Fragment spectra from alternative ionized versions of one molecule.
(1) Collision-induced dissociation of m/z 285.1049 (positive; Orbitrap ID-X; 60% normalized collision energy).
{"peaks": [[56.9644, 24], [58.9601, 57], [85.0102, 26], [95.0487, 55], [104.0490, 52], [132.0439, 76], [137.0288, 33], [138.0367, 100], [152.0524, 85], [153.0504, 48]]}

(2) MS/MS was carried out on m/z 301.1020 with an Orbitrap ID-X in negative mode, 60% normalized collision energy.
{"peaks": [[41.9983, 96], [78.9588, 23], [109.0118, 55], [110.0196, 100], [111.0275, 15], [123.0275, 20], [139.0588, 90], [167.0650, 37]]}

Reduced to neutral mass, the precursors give 302.1082 from 285.1049 as [M+H-H2O]+, 302.1093 from 301.1020 as [M-H]-.
FORMULA	C16H18N2O2S
FRAGMENTS	from the [M-H]- precursor, 167.0650 C8H11N2S-; 123.0275 C7H7S-; 110.0196 C6H6S-; 109.0118 C6H5S-; 41.9983 CNO-
SMILES	CCc1ccc(C(C)=NNC(=O)C(O)c2ccccc2)s1
